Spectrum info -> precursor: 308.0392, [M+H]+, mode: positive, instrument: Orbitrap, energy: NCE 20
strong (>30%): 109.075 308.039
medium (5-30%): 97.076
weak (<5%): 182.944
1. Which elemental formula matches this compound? C13H14BrN3O
2. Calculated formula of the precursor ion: C13H15BrN3O+
3. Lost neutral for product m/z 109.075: C7H6BrNO
4. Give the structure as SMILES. Cc1c(CNC(=O)c2cccc(Br)c2)cnn1C
5. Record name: 3-bromo-N-[(1,5-dimethyl-1H-pyrazol-4-yl)methyl]benzamide
